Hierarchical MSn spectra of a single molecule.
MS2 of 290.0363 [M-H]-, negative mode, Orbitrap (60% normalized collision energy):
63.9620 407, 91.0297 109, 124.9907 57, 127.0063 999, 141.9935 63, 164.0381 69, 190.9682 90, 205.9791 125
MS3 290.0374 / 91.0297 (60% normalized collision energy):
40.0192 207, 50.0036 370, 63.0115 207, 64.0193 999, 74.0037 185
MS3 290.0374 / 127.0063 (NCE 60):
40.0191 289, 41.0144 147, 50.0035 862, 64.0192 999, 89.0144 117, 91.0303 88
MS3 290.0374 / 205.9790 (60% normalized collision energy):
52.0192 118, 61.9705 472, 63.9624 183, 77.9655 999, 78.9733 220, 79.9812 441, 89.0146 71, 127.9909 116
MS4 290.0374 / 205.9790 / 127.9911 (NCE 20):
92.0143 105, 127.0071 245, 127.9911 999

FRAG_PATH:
C10H13ClN3O3S-, minus C5H10ClNO3S gives C5H3N2-
C10H13ClN3O3S-, minus C5H9NO3S gives C5H4ClN2-
C10H13ClN3O3S-, minus C5H8O gives C5H5ClN3O2S-
FORMULA	C10H14ClN3O3S
SMILES	CC1(NS(=O)(=O)c2cc(Cl)cnc2N)CCOC1
